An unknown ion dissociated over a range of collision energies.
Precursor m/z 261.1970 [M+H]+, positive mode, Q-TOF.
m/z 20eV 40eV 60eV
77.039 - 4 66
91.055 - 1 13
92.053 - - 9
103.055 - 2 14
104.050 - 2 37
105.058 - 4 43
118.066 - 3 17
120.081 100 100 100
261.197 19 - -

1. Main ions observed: 120.081 C8H10N+, 118.066 C8H8N+, 105.058 C7H7N+, 104.050 C7H6N+, 103.055 C8H7+, 91.055 C7H7+, 77.039 C6H5+
2. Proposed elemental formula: C16H24N2O
3. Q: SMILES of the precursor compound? CN(CC(=O)NC1CCCCCC1)c1ccccc1
4. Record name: N-cycloheptyl-2-[methyl(phenyl)amino]acetamide
